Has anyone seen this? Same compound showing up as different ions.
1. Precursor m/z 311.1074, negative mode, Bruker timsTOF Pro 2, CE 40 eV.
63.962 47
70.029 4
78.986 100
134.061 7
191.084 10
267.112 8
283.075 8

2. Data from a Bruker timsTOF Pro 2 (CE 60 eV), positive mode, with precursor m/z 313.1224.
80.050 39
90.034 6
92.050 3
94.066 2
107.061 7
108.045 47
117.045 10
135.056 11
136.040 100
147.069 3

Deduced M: 312.1147 from 311.1074 as [M-H]-, 312.1151 from 313.1224 as [M+H]+.
Q: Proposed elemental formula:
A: C14H20N2O4S
Q: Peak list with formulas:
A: from the [M-H]- precursor, 283.075 C12H15N2O4S-; 191.084 C10H11N2O2-; 134.061 C8H8NO-; 78.986 CH3O2S-; 63.962 O2S-
Q: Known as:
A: 2-ethoxy-6-methyl-N-(3-methyl-1,1-dioxo-1lambda6-thiolan-3-yl)pyridine-3-carboxamide
Q: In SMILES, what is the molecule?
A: C(C)Oc1nc(C)ccc1C(=O)NC1(C)CCS(=O)(=O)C1
